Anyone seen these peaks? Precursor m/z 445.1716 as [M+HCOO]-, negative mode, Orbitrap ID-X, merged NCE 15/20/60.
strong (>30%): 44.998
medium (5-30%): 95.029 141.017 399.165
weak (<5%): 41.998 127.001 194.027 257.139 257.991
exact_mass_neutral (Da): 400.1733. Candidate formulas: C21H25FN4OS (+0.2 ppm), C20H30ClFN2OS (-4.4 ppm), C22H26FN2O2P (+4.5 ppm); 58 CHNOPSFCl formulas within 5 ppm. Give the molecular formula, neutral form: C21H25FN4OS. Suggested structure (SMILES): O=C(CSc1ccc(F)cc1)NC1CCN(c2cc3c(nn2)CCCC3)CC1.
